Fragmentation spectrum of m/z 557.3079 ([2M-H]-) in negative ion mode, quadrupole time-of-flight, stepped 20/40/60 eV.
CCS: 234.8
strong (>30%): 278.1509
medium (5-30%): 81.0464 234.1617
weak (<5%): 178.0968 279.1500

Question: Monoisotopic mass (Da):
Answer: 279.1583
Question: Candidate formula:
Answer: C14H21N3O3
Question: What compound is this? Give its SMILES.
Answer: Cc1c(C(=O)N2CCC(C(=O)O)C2)cnn1C(C)(C)C
Question: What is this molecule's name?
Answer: 1-(1-tert-butyl-5-methyl-1H-pyrazole-4-carbonyl)pyrrolidine-3-carboxylic acid
